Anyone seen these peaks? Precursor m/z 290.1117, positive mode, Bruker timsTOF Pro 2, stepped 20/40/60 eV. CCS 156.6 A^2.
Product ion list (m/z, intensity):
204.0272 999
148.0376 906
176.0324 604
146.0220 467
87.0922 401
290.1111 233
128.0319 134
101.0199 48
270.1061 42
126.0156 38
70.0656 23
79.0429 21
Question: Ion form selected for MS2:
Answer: [M+H]+
Question: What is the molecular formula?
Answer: C12H14F3N3O2
Question: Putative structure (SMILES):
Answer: NC1CCN(C(=O)Cn2cccc(C(F)(F)F)c2=O)C1
